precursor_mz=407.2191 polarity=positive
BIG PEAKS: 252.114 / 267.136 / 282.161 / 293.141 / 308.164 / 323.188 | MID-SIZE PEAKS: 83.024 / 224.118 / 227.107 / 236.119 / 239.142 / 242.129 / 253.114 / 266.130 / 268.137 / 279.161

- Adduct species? [M+H]+
- Elemental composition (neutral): C22H26N6O2
- Which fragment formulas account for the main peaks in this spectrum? 323.188 C19H23N4O+, 293.141 C17H17N4O+, 267.136 C14H15N6+, 252.114 C15H14N3O+, 236.119 C15H14N3+
- Rings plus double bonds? 13
- Identify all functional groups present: methoxy; benzene ring; pyrazole; pyrimidine
- Library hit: Verucerfont
- Which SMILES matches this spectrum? CCC(Nc1cc(C)nc2c(-c3ccc(OC)cc3C)c(C)nn12)c1nc(C)no1
- Instrument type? Orbitrap ID-X
- Collision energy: 60% (normalized)
